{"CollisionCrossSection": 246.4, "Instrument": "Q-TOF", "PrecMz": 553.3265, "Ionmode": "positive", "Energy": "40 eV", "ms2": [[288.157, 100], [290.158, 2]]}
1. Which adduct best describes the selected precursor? [2M+Na]+
2. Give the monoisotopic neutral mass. 265.1678
3. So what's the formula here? C15H23NO3
4. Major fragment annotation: 288.157 C15H23NNaO3+
